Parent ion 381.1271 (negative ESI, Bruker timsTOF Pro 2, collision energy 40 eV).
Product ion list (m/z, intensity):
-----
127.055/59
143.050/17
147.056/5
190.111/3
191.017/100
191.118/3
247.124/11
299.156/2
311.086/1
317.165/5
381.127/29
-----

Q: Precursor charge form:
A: [M-H]-
Q: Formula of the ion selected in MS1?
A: C21H21N2O3S-
Q: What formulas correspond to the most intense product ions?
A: 191.118 C11H15N2O-; 191.017 C10H7O2S-; 190.111 C11H14N2O-; 147.056 C8H7N2O-; 143.050 C10H7O-
Q: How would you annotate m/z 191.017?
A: C10H7O2S-
Q: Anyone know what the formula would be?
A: C21H22N2O3S
Q: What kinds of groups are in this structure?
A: amide; aniline nitrogen; sulfonamide; benzene ring
Q: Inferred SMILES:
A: N(C(=O)CCC)c1cccc(NS(=O)(=O)c2ccc3ccccc3c2)c1C
